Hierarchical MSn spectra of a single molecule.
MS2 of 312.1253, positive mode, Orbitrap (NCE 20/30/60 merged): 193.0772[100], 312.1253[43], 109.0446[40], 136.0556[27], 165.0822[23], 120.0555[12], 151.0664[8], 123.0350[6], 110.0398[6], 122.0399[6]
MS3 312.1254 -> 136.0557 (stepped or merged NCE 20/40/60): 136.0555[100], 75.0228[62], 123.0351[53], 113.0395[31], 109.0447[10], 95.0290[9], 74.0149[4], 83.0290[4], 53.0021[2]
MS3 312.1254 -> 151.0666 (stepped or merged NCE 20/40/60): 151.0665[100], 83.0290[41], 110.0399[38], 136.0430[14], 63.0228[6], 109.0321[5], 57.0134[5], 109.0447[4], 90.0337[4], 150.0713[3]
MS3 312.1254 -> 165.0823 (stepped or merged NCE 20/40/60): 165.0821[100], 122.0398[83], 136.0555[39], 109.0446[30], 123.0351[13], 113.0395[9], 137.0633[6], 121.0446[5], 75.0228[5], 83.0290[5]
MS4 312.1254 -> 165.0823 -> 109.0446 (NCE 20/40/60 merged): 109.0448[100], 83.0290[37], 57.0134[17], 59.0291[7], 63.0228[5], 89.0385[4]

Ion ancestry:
C16H15FN5O+ -(C8H8N4O)-> C8H7FN+
C16H15FN5O+ -(C8H7N3O)-> C8H8FN2+
C16H15FN5O+ -(C7H5N3O)-> C9H10FN2+ -(C2H4N2)-> C7H6F+
In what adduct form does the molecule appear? [M+H]+. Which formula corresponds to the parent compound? C16H14FN5O. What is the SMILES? n1(CC(=O)NN=C(C)c2ccc(F)cc2)nc2ccccc2n1.
